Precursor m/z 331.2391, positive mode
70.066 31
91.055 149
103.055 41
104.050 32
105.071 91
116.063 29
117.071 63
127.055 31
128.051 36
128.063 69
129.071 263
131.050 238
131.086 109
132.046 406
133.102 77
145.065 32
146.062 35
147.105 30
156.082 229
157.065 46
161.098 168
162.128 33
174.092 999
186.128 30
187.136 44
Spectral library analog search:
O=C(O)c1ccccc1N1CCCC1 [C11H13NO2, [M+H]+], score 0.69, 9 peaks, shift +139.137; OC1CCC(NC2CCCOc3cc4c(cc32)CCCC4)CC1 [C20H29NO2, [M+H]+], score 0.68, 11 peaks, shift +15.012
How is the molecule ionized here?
[M+H]+
Top-ranked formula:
C20H30N2O2
Annotate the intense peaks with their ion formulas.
174.092 C11H12NO+, 156.082 C11H10N+, 129.071 C10H9+
Seeing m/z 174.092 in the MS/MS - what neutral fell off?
C9H19NO
Inferred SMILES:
CC(C)(C)c1ccc(C2CCCN2C(=O)NCC2CCOC2)cc1
Compound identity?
2-(4-tert-butylphenyl)-N-[(oxolan-3-yl)methyl]pyrrolidine-1-carboxamide
Instrument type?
Bruker timsTOF Pro 2
Energy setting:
60 eV
